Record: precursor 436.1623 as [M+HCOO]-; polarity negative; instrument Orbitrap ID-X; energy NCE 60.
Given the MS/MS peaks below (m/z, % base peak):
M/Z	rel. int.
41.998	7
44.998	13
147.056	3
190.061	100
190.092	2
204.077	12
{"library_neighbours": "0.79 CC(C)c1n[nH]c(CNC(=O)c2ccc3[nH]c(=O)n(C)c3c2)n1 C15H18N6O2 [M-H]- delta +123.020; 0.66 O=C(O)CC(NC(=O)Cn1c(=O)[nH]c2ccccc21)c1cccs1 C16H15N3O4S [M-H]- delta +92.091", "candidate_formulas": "C17H26FNO8 (-0.4 ppm), C21H21N5O3 (-0.9 ppm), C16H24F3N5OS (-3.2 ppm); 48 CHNOPSFCl formulas within 5 ppm", "formula": "C21H21N5O3", "diagnostic_ions": "41.998 = cyanate", "smiles": "Cc1cc(C(=O)NCCc2c[nH]c3ccccc23)c2c(=O)n(C)c(=O)n(C)c2n1", "name": "N-[2-(1H-INDOL-3-YL)ETHYL]-1,3,7-TRIMETHYL-2,4-DIOXO-1H,2H,3H,4H-PYRIDO[2,3-D]PYRIMIDINE-5-CARBOXAMIDE"}
